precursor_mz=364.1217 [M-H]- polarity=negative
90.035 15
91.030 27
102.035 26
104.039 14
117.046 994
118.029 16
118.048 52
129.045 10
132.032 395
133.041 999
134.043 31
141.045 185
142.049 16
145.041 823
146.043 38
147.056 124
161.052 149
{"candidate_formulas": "C19H16FN5O2 (+0.5 ppm), C22H23NS2 (+4.9 ppm), C13H18F3N5O4 (-5.8 ppm), C17H26Cl2FNO2 (-9.5 ppm); 84 CHNOPSFCl formulas within 10 ppm", "formula": "C19H16FN5O2", "smiles": "O=C(Cn1c(=O)[nH]c2ccccc21)NCc1ccc(-n2ccnc2)c(F)c1", "instrument": "Bruker timsTOF Pro 2", "collision_energy": "60 eV", "ccs": "183.3"}
